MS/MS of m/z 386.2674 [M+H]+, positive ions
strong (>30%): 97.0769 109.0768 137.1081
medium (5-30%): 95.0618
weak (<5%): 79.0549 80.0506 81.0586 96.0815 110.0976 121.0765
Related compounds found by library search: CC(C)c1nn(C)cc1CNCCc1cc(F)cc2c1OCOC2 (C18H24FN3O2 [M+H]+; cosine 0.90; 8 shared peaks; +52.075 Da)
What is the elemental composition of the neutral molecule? C20H31N7O
Which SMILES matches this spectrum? n1c(C(=O)N(C)Cc2cn(C)nc2C(C)C)nc(C)c(C)c1N1CCC(N)C1
Instrument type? Bruker timsTOF Pro 2
Collision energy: 60 eV
Collision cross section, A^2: 197.8
